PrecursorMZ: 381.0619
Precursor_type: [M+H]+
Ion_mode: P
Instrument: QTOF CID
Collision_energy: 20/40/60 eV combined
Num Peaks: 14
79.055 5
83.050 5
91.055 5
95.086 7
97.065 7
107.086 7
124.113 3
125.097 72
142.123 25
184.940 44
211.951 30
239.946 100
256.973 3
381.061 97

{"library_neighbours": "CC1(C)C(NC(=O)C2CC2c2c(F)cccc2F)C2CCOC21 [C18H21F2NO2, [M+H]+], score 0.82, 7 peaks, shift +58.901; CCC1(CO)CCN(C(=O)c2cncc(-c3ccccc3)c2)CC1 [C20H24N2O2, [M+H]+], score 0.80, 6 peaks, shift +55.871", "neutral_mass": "380.0536", "formula": "C17H18BrFN2O2", "smiles": "CC1(C)C(NC(=O)c2cc3c(F)cc(Br)cc3[nH]2)C2CCOC21"}
